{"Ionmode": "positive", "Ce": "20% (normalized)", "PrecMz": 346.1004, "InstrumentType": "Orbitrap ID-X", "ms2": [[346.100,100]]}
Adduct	[M+H]+
Formula	C20H15N3OS
Precursor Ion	C20H16N3OS+
